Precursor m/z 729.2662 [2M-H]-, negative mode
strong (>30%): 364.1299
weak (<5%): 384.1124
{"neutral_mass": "365.1376", "formula": "C20H19N3O4", "precursor_ion": "C40H37N6O8-", "instrument": "Bruker timsTOF Pro 2", "collision_energy": "20 eV", "ccs": "267.2"}
